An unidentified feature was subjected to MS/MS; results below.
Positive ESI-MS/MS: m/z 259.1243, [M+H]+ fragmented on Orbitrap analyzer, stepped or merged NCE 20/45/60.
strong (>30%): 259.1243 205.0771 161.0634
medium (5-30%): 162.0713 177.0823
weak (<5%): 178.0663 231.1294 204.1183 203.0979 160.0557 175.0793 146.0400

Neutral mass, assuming [M+H]+: 259.1243 - 1.0073 = 258.1170 Da.
5 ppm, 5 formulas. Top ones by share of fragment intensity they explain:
C7H17ClF2N6 -0.4 ppm, 32%
C15H15FN2O +0.7 ppm, 100%
C17H19Cl -2.0 ppm, 0%
C7H19FN4O3S +3.2 ppm, 47%
C12H16F2N2O2 -3.7 ppm, 0%
C15H15FN2O is favoured by the fragmentation data (+0.7 ppm; RDBE 9).
What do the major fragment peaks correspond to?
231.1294 C14H16FN2+, loss of carbon monoxide (CO)
205.0771 C11H10FN2O+, loss of C4H6
177.0823 C10H10FN2+, loss of C5H6O
162.0713 C10H9FN+, loss of C5H7NO
161.0634 C10H8FN+, loss of C5H8NO
Product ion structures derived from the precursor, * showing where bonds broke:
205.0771 *NC(=O)c1cc(C)nc2cc(F)ccc12
162.0713 *c1cc(C)nc2cc(F)ccc12
161.0634 *c1cc(C)nc2cc(F)ccc12
Candidate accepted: Cc1cc(C(=O)NCC2CC2)c2ccc(F)cc2n1, C15H15FN2O.
